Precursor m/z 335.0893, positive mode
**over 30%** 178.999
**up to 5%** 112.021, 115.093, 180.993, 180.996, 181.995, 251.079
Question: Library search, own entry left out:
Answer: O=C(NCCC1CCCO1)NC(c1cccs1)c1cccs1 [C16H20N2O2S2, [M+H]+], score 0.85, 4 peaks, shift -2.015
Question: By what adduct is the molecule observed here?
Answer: [M+H]+
Question: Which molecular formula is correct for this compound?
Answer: C16H18N2O2S2
Question: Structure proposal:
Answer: O=C(NC(c1cccs1)c1cccs1)NC1CC2CCC1O2
Question: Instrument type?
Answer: Bruker timsTOF Pro 2
Question: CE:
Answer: 20 eV
Question: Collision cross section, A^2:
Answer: 173.5
